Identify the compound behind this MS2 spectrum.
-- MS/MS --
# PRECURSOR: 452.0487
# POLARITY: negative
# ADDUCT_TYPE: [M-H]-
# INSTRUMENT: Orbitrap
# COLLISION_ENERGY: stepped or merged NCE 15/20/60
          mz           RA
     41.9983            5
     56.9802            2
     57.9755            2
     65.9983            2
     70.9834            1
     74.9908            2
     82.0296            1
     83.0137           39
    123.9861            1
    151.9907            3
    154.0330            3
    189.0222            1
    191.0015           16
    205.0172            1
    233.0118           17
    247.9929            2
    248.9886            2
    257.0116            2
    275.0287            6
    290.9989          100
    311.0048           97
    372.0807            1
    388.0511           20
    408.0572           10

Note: [M-H]- assumed; M = 452.0487 + 1.0073 = 453.0560 Da.
Mass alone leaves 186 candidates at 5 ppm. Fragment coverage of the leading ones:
C18H17FN3O6PS 0.0 ppm, 100%
C19H17ClFN3O5S -0.4 ppm, 100%
C21H14ClFN5O2P +0.5 ppm, 97%
C14H16N9O3PS2 +1.0 ppm, 100%
Fragment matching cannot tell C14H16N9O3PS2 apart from C19H17ClFN3O5S; the correct formula is C19H17ClFN3O5S (-0.4 ppm, RDBE 12).
Assign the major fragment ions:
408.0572 C18H16ClFN3O3S-, loss of carbon dioxide (CO2)
388.0511 C18H12ClFN3O4-, loss of CH4OS
290.9989 C13H5ClFN2O3-, loss of C6H11NO2S
233.0118 C11H6ClN2O2-, loss of C8H10FNO3S
83.0137 C4H3O2-, loss of C15H13ClFN3O3S
Fragment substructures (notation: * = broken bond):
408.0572 *C1N2C(=O)C(NC(=O)c3c(-c4c(F)cccc4Cl)noc3C)C2SC1(C)C
290.9989 *C(=O)C(*)NC(=O)c1c(-c2c(F)cccc2Cl)noc1C
233.0118 *NC(=O)c1c(-c2c(*)cccc2Cl)noc1C
The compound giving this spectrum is Flucloxacillin, C19H17ClFN3O5S, SMILES Cc1onc(-c2c(F)cccc2Cl)c1C(=O)NC1C(=O)N2C1SC(C)(C)C2C(=O)O.
Mirror-image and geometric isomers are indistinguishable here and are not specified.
